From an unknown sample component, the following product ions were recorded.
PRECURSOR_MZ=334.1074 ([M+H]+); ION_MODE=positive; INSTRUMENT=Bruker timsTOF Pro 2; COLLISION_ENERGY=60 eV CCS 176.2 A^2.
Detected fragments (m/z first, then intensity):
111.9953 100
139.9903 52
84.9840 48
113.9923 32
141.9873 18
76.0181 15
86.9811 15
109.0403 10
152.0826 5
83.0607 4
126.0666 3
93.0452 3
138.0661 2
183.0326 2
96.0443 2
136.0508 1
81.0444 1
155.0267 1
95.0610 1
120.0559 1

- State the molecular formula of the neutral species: C15H16ClN5O2
- Give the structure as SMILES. COc1ccnc(N2CCN(C(=O)c3ccncc3Cl)CC2)n1
- Which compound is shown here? 2-[4-(3-chloropyridine-4-carbonyl)piperazin-1-yl]-4-methoxypyrimidine
